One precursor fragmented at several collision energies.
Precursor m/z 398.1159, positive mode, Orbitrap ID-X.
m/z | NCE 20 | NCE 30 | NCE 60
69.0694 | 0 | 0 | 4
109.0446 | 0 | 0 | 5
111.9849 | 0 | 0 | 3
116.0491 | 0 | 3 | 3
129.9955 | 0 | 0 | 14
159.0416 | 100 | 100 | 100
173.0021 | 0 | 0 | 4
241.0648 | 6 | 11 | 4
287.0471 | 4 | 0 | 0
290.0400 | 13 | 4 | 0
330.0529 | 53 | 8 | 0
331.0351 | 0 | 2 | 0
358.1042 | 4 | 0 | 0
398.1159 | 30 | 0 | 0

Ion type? [M+H]+
Top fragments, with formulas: 330.0529 C13H11F3N3O2S+, 290.0400 C13H9FN3O2S+, 159.0416 C8H6F3+
Determine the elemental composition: C18H18F3N3O2S
Which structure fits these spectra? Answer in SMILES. O=C(NCc1cccc(C(F)(F)F)c1)c1csc(C(=O)NC2CCCC2)n1
Identity: N2-CYCLOPENTYL-N4-{[3-(TRIFLUOROMETHYL)PHENYL]METHYL}-1,3-THIAZOLE-2,4-DICARBOXAMIDE
